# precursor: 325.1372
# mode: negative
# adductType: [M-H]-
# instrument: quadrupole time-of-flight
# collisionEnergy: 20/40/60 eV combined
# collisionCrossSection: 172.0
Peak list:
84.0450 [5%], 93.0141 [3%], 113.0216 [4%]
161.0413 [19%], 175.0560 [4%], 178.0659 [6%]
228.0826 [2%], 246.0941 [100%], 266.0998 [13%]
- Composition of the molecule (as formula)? C16H20F2N2O3
- Substructures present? amide; alcohol; benzene ring; piperidine; aryl fluoride
- Predicted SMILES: C(N)(=O)CC1(O)CCCN(C(=O)CCc2ccc(F)cc2F)C1
